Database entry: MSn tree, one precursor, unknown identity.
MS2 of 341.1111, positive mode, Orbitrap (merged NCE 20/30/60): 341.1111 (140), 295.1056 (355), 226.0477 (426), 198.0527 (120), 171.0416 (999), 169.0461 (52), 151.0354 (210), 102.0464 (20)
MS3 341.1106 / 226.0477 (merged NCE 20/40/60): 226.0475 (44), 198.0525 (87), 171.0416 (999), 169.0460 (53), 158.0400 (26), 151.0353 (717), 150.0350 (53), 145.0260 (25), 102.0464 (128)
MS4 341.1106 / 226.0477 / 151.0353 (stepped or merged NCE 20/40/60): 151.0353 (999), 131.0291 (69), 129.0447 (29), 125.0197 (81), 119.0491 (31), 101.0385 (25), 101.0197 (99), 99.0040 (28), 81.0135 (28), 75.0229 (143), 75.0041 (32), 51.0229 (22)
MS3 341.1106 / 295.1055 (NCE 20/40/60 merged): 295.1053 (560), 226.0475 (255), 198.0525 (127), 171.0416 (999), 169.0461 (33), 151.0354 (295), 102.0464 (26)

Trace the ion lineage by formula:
C16H16F3N2O3+, minus C5H9NO2 gives C11H7F3NO+
C16H16F3N2O3+, minus CH2O2 gives C15H14F3N2O+
Question: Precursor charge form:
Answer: [M+H]+
Question: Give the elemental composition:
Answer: C16H15F3N2O3
Question: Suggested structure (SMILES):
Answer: O=C(O)C1CCCN1Cc1coc(-c2ccccc2C(F)(F)F)n1
